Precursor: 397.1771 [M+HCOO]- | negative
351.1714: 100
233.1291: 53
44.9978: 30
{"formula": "C21H24N2O3", "fragments": "351.1714 C21H23N2O3-; 233.1291 C13H17N2O2-", "smiles": "CC(NC(=O)C1CCCN1C(=O)Cc1ccccc1)c1cccc(O)c1", "instrument": "Orbitrap ID-X", "collision_energy": "NCE 20"}
